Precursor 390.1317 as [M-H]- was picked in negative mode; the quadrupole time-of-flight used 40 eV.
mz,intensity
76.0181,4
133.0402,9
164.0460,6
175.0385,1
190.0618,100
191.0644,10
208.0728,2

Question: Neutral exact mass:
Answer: 391.1393
Question: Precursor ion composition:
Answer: C19H16N7O3-
Question: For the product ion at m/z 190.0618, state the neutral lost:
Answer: C10H8N4O
Question: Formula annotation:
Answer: C19H17N7O3
Question: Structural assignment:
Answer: Cn1cnc(-c2cccc(NC(=O)c3cnc4c(c3)c(=O)n(C)c(=O)n4C)c2)n1
